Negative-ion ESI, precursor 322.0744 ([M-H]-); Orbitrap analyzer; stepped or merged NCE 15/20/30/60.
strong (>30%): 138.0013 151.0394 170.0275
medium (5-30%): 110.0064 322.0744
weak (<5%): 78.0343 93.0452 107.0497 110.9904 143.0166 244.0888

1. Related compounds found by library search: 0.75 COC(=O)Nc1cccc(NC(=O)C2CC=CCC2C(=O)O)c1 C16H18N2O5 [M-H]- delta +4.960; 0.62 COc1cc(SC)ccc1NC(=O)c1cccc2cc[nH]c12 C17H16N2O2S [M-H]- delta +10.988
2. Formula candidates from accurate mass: C9H18N5O4PS (-0.1 ppm), C15H17NO5S (-3.3 ppm), C11H10F5N5O (+3.5 ppm); 34 CHNOPSFCl formulas within 5 ppm
3. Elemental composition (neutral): C15H17NO5S
4. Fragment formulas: 170.0275 C7H8NO2S-, 151.0394 C8H7O3-, 138.0013 C6H4NOS-, 110.9904 C5H3OS-, 110.0064 C5H4NS-, 107.0497 C7H7O-, 78.0343 C5H4N-
5. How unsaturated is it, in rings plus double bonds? 8
6. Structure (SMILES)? COC(=O)c1cc(C)sc1NC(=O)C1CC=CCC1C(=O)O
